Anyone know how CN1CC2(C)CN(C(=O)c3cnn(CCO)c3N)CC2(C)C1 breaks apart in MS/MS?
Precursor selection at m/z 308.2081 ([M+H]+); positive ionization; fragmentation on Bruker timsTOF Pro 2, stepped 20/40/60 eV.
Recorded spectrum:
308.2086 100
181.1342 5
155.1546 81
154.0615 98
153.1391 7
136.0505 6
110.0970 9
110.0348 56
Collision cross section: 171.2
